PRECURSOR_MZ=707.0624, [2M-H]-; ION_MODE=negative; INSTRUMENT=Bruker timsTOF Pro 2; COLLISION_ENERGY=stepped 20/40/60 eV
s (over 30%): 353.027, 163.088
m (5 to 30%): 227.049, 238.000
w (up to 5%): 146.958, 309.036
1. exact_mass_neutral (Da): 354.0344
2. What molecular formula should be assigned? C14H14N2O5S2
3. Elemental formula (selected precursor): C28H27N4O10S4-
4. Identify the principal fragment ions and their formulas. 353.027 C14H13N2O5S2-; 227.049 C9H11N2O3S-; 163.088 C9H11N2O-
5. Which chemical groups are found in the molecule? carboxylic acid; amide; aniline nitrogen; sulfonamide; benzene ring; thiophene
6. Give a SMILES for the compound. NC(=O)CCN(c1ccccc1)S(=O)(=O)c1cc(C(=O)O)cs1
